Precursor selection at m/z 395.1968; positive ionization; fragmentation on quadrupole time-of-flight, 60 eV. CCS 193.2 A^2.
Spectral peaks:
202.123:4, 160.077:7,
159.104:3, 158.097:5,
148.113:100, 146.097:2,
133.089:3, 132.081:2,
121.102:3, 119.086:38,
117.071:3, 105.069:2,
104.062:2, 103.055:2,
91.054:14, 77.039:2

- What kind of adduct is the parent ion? [M+H]+
- Which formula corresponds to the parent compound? C23H26N2O4
- What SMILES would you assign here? Cc1cc(C)c(N2CC(C(=O)N3CCOc4cc(O)ccc4C3)CC2=O)c(C)c1
